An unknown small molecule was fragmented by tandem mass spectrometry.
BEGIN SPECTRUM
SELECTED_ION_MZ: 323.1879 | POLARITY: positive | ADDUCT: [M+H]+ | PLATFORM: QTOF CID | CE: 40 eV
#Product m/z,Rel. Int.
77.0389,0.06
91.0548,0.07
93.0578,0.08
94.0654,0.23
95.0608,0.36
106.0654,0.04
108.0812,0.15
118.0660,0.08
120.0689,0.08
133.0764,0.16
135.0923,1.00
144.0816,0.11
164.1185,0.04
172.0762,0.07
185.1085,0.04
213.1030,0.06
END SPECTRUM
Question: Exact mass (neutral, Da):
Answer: 322.1794
Question: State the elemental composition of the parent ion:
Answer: C19H23N4O+
Question: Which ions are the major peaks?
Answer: 135.0923 C8H11N2+, 95.0608 C5H7N2+, 94.0654 C6H8N+
Question: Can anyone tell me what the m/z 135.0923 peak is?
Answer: C8H11N2+
Question: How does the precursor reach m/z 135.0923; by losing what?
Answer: C11H12N2O
Question: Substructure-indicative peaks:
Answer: 77.0389 = phenyl
Question: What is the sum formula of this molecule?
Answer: C19H22N4O
Question: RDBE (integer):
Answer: 11
Question: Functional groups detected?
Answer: tertiary amine, benzene ring, pyrrolidine, pyrazole
Question: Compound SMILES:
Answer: Cc1ccc(-c2cc(CN3CCCC3c3cnn(C)c3)on2)cc1
Question: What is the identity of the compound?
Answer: 5-{[2-(1-methyl-1H-pyrazol-4-yl)pyrrolidin-1-yl]methyl}-3-(4-methylphenyl)-1,2-oxazole
